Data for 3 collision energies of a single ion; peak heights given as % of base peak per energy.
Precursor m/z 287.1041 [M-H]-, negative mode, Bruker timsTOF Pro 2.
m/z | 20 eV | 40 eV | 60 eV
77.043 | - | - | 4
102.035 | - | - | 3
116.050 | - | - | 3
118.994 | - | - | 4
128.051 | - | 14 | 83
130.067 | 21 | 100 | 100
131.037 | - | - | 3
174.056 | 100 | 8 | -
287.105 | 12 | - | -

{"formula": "C15H16N2O4", "smiles": "C1OCCN(C(=O)c2cn(C)c3ccccc23)C1C(=O)O"}
